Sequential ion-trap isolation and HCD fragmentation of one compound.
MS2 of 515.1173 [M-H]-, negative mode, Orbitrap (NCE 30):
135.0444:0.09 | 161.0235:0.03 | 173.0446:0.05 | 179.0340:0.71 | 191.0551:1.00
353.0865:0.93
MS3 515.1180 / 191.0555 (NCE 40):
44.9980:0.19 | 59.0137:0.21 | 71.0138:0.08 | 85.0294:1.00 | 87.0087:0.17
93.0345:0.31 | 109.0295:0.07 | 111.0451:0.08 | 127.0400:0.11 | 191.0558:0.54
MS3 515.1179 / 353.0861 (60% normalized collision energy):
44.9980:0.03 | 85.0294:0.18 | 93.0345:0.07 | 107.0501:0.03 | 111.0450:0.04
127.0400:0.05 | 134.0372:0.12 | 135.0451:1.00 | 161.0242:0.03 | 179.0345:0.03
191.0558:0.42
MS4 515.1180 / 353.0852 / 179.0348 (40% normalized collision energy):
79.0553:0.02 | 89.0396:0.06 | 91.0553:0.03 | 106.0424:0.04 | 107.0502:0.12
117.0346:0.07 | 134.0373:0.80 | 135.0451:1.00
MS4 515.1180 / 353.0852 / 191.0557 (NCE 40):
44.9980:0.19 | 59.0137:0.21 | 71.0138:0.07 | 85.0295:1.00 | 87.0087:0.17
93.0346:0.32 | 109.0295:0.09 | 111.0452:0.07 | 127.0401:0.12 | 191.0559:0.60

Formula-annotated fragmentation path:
C25H23O12-, minus C18H12O6 gives C7H11O6-
C25H23O12-, minus C9H6O3 gives C16H17O9-, minus C7H10O5 gives C9H7O4-
C25H23O12-, minus C9H6O3 gives C16H17O9-, minus C9H6O3 gives C7H11O6-
What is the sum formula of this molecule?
C25H24O12
NP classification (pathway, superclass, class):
Shikimates and Phenylpropanoids > Phenylpropanoids (C6-C3) > Cinnamic acids and derivatives
SMILES:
O=C(C=Cc1ccc(O)c(O)c1)OC1CC(O)(C(=O)O)CC(OC(=O)C=Cc2ccc(O)c(O)c2)C1O
Which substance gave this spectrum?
Dicaffeoylquinic acid
Which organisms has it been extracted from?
Ipomoea batatas, Solidago canadensis, Pyrus communis and 44 more
